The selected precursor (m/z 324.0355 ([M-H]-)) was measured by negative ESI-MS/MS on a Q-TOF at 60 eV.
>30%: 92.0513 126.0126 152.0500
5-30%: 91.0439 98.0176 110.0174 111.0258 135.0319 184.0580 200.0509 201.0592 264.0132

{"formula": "C14H12FNO5S", "smiles": "COc1ccc(F)cc1S(=O)(=O)Nc1ccc(C(=O)O)cc1", "name": "4-(5-fluoro-2-methoxybenzenesulfonamido)benzoic acid"}
